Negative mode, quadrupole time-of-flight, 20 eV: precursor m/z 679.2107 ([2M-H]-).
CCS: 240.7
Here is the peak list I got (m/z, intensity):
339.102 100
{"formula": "C15H20N2O5S", "fragments": "339.102 C15H19N2O5S-"}
